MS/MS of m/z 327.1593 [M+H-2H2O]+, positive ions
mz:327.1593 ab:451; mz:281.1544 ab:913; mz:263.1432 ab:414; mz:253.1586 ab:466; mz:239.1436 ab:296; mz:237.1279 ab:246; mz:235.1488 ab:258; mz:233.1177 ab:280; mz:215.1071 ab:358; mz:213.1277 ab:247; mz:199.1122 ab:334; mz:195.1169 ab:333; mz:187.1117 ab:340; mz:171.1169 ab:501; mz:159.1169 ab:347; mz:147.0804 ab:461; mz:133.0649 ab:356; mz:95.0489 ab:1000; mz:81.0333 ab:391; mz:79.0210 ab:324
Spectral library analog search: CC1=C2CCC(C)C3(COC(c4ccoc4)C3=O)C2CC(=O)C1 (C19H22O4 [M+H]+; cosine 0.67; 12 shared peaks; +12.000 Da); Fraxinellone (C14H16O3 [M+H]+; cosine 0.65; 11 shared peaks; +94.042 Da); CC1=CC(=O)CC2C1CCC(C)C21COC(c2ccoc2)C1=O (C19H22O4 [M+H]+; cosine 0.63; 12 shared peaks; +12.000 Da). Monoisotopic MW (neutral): 362.1729. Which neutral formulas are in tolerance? C20H26O6 (+0.6 ppm), C14H27FN6S2 (+2.5 ppm), C21H22N4O2 (-3.1 ppm), C13H29ClF2N4OS (+3.6 ppm), C15H27ClF4N2O (-4.6 ppm); 36 CHNOPSFCl formulas within 5 ppm. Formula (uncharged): C20H26O6. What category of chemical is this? Prenol lipids / Terpene lactones. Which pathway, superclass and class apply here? Terpenoids > Diterpenoids > Colensane and Clerodane diterpenoids. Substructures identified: lactone, alcohol, furan. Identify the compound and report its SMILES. CC1CC(O)C2(CO)C(CO)=CCCC2C12CC(c1ccoc1)OC2=O. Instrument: Orbitrap ID-X. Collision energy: NCE 30%.
